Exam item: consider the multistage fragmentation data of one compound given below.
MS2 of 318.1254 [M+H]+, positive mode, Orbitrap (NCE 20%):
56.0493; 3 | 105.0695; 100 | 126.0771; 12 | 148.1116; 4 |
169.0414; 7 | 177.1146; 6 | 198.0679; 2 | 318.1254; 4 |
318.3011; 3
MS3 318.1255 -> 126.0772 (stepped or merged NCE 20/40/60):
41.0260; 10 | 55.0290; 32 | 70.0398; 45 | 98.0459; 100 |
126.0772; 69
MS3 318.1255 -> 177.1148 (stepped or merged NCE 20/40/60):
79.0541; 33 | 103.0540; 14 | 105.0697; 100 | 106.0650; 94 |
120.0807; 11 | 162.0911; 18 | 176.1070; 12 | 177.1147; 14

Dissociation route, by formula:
C18H21ClNO2+ -(C7H6ClO)-> C11H15NO+
Question: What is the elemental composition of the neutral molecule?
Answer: C18H20ClNO2
Question: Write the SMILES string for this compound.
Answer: Cc1ccc(CNC(=O)C(C)Oc2ccc(Cl)cc2C)cc1
Question: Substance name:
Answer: 2-(4-chloro-2-methylphenoxy)-N-(4-methylbenzyl)propanamide
